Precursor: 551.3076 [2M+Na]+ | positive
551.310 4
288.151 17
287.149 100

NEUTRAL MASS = 264.1586
FORMULA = C13H20N4O2
INSTRUMENT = Bruker timsTOF Pro 2
COLLISION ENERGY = 20 eV
CCS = 249.5
